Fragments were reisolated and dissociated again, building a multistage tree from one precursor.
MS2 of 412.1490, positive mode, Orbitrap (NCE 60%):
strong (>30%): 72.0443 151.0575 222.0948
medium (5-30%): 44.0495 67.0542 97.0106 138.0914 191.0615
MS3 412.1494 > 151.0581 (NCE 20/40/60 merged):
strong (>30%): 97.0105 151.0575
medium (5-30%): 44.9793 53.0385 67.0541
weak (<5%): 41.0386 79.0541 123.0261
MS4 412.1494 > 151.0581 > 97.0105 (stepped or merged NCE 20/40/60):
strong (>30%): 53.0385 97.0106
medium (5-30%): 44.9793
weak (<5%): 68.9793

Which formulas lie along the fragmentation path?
C22H23FN3O2S+ -(C13H12FN3O2)-> C9H11S+ -(C4H6)-> C5H5S+
How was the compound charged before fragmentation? [M+H]+
Give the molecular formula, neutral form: C22H22FN3O2S
Structure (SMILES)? O=C(NCCOc1ccc(-c2ccc(F)cc2)nn1)C1(c2cccs2)CCCC1
